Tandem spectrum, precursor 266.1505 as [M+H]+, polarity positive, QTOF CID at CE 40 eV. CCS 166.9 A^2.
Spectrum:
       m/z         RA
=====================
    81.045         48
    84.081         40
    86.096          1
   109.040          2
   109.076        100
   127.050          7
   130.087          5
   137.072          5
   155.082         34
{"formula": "C13H19N3O3", "groups": "carboxylic acid; amide; piperidine; pyrazole", "name": "(2R)-1-[2-(1-ethyl-1H-pyrazol-4-yl)acetyl]piperidine-2-carboxylic acid", "smiles": "C1CCC(C(=O)O)N(C(=O)Cc2cnn(CC)c2)C1"}
